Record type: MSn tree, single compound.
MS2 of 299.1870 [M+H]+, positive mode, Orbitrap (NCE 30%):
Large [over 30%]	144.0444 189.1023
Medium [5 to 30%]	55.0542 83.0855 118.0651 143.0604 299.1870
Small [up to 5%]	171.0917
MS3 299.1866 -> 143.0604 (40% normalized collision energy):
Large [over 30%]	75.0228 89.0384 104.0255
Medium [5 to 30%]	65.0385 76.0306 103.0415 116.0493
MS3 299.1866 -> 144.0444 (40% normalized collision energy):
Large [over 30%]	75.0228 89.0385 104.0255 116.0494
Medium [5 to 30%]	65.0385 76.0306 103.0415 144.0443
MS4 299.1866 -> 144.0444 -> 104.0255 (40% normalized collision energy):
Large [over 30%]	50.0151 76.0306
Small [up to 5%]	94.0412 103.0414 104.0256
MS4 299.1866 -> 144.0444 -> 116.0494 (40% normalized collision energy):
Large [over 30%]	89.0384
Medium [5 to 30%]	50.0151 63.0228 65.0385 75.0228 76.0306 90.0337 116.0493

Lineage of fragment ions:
C17H23N4O+ -(C8H17N3)-> C9H6NO+ -(C2H2N)-> C7H4O+
C17H23N4O+ -(C8H17N3)-> C9H6NO+ -(CO)-> C8H6N+
{"formula": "C17H22N4O", "smiles": "CCN(C(=O)c1ccc(-n2ccnn2)cc1)C1CCCCC1"}
